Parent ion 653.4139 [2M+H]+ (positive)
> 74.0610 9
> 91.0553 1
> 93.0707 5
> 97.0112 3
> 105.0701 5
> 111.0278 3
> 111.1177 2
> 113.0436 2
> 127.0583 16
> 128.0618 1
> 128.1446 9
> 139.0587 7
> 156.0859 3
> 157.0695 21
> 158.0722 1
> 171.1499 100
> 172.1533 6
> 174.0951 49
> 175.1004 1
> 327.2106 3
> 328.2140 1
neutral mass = 326.2028
formula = C17H30N2O2S
rdbe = 4
name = 1-(2-cyclohexylethyl)-3-{6-oxa-2-thiaspiro[4.5]decan-9-yl}urea
smiles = C1CCC(CCNC(=O)NC2CCOC3(CCSC3)C2)CC1
instrument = Bruker timsTOF Pro 2
collision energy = 60 eV
ccs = 267.9
